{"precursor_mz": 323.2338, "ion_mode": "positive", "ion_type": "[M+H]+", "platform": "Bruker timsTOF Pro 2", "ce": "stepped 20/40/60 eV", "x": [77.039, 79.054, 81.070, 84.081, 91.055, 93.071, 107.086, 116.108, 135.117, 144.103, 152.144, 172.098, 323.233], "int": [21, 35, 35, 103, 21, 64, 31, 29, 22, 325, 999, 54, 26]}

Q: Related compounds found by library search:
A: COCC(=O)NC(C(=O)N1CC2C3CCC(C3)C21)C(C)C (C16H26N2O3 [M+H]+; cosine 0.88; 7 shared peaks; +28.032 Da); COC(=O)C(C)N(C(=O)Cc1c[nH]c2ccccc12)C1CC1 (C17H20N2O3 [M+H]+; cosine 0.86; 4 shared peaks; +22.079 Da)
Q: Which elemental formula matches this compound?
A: C18H30N2O3
Q: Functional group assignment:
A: amide; methoxy; piperidine
Q: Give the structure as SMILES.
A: COCC(=O)NC(C(=O)N1CCCC2(CC=CCC2)C1)C(C)C
